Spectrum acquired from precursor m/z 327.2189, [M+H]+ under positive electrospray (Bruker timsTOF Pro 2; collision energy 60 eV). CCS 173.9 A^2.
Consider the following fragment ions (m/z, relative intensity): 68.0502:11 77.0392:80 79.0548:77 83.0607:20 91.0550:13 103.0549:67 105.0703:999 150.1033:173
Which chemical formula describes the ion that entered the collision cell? C19H27N4O+
Can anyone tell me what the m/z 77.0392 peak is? C6H5+
Which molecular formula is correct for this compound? C19H26N4O
From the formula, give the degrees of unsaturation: 9
What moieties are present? amide, benzene ring
What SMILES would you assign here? CCc1nc2n(n1)CCCC2NC(=O)C(C)Cc1ccc(C)cc1
